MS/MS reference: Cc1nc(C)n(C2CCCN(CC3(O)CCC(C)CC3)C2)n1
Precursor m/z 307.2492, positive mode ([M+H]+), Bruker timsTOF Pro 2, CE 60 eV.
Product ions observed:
{67.054, 63}(C5H7+)  {79.054, 17}(C6H7+)  {81.070, 36}(C6H9+)  {84.081, 100}(C5H10N+)  {96.081, 57}(C6H10N+)  {109.101, 46}(C8H13+)  {114.092, 33}(C6H12NO+)  {192.175, 14}(C13H22N+)
